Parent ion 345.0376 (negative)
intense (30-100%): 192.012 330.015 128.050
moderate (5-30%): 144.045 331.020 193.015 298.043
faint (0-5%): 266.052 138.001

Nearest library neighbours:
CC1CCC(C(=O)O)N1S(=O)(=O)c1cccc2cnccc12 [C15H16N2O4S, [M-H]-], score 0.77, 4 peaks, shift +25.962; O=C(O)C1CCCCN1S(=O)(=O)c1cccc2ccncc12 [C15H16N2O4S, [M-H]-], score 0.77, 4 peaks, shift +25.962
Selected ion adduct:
[M-H]-
Elemental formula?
C16H14N2O3S2
Tentative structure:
CS(=O)c1ccc(NS(=O)(=O)c2ccc3ncccc3c2)cc1
Instrument:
Bruker timsTOF Pro 2
Which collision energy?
40 eV
Collision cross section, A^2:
180.8
